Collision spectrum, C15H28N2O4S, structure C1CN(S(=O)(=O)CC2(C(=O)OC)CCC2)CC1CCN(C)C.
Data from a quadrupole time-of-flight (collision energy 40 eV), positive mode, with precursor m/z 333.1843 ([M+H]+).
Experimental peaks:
273.1270:100[C12H21N2O3S+] 301.1589:40[C14H25N2O3S+] 305.1539:25[C13H25N2O4S+] 333.1861:23[C15H29N2O4S+] 98.0968:22[C6H12N+] 196.1334:7 95.0496:6[C6H7O+] 96.0811:5[C6H10N+] 110.0966:4[C7H12N+] 112.1124:4[C7H14N+] 169.1342:4 67.0549:3[C5H7+] 127.1231:2[C7H15N2+]
CCS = 171.8
